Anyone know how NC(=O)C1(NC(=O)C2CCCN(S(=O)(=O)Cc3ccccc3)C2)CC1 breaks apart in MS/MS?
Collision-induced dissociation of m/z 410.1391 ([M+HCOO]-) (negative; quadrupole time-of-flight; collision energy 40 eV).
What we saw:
98.0606 (7) 99.0570 (10) 111.0208 (7) 126.0442 (16) 127.0889 (10) 170.0284 (19) 181.0983 (96) 192.1150 (8) 193.0986 (3) 196.0401 (5)
210.1245 (100) 364.1328 (11) 365.1402 (3)
CCS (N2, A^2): 191.2
